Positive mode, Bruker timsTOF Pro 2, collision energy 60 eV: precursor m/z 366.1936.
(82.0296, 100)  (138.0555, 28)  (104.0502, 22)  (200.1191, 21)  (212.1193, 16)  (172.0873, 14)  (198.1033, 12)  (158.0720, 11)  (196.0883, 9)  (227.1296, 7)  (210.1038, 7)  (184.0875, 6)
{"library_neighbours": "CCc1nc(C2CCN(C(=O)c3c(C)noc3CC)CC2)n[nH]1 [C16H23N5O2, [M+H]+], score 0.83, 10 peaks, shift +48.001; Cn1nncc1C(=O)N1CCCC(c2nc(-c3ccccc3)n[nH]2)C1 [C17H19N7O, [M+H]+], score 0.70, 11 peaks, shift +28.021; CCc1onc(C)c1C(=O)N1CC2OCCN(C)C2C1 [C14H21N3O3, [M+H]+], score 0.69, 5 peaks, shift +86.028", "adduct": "[M+H]+", "formula": "C20H23N5O2", "fragments": "212.1193 C13H14N3+, 200.1191 C12H14N3+, 198.1033 C12H12N3+, 196.0883 C12H10N3+, 172.0873 C10H10N3+, 158.0720 C9H8N3+, 138.0555 C7H8NO2+, 82.0296 C4H4NO+", "groups": "amide, benzene ring, piperidine", "smiles": "CCc1onc(C)c1C(=O)N1CCCC(c2n[nH]c(-c3ccccc3)n2)C1", "name": "1-(5-ethyl-3-methyl-1,2-oxazole-4-carbonyl)-3-(5-phenyl-1H-1,2,4-triazol-3-yl)piperidine"}
